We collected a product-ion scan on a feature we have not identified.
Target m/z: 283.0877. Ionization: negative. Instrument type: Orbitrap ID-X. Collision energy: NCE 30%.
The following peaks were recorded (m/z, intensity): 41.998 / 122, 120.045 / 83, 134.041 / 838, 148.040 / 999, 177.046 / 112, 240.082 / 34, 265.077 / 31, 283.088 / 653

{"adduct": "[M-H]-", "neutral_mass": "284.0961", "precursor_ion": "C16H12FN2O2-", "formula": "C16H13FN2O2", "smiles": "N(Cc1cccc(O)c1)C(=O)c1cc2cc(F)ccc2[nH]1"}
